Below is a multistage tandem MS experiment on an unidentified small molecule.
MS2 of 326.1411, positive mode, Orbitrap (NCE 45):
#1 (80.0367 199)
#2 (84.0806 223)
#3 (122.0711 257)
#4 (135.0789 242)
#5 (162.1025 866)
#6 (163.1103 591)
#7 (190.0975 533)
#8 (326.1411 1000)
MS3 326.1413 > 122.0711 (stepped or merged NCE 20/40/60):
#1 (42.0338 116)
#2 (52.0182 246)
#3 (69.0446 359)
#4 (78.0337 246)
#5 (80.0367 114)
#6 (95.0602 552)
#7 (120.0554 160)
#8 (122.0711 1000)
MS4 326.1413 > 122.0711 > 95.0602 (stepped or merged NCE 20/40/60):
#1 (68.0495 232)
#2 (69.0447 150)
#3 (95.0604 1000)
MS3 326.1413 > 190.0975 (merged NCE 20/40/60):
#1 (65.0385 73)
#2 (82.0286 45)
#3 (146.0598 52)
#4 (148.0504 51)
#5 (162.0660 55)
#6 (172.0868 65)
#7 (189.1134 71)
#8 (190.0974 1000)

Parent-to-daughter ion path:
C17H17FN5O+ -(C11H9FN2O)-> C6H8N3+ -(CHN)-> C5H7N2+
By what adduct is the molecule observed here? [M+H]+. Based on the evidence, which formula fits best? C17H16FN5O. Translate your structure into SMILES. Fc1ccccc1-c1noc(-c2cncnc2N2CCCCC2)n1.
